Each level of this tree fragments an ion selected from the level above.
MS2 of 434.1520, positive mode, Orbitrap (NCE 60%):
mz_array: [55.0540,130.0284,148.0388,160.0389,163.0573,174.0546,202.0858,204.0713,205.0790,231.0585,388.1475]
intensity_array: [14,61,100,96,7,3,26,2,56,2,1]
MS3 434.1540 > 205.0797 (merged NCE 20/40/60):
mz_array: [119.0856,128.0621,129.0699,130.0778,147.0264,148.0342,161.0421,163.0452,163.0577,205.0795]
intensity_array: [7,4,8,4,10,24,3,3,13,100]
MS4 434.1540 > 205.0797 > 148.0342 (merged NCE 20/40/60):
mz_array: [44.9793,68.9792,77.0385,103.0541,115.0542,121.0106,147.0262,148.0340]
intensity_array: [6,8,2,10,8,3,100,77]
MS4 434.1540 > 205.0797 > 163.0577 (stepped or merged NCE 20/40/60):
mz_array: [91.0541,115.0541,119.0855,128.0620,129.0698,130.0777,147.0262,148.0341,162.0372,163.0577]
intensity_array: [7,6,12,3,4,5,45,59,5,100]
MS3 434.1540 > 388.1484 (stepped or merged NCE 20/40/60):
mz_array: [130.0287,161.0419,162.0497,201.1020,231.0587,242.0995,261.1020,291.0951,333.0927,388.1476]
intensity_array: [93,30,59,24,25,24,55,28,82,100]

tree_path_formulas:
C24H24N3O3S+ -(C13H11NO3)-> C11H13N2S+ -(CH2N2)-> C10H11S+
C24H24N3O3S+ -(CH2O2)-> C23H22N3OS+
In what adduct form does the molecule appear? [M+H]+. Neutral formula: C24H23N3O3S. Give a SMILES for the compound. Cc1ccc(-c2nc(NC(=O)C(C(C)C)N3C(=O)c4ccccc4C3=O)sc2C)cc1.
